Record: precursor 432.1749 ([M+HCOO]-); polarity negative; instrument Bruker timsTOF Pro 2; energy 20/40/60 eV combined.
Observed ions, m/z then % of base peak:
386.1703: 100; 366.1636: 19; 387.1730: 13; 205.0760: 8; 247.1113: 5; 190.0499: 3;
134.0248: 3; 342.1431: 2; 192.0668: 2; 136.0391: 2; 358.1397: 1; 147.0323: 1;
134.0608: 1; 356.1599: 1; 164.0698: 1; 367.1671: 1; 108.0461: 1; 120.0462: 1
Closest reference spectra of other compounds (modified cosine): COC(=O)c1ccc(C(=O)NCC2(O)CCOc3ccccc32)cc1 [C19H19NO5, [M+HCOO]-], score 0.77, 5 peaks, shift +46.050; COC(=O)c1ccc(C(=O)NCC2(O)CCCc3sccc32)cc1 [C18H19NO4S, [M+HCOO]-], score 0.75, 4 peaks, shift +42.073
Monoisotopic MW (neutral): 387.1770
Q: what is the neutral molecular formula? C18H24F3N3O3
Give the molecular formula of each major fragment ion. 386.1703 C18H23F3N3O3-, 366.1636 C18H22F2N3O3-, 190.0499 C10H8NO3-
Give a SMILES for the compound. C1CN(CC(=O)Nc2ccc3c(c2)OCCCO3)CCCN1CC(F)(F)F
Proper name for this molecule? N-(3,4-dihydro-2H-1,5-benzodioxepin-7-yl)-2-[4-(2,2,2-trifluoroethyl)-1,4-diazepan-1-yl]acetamide
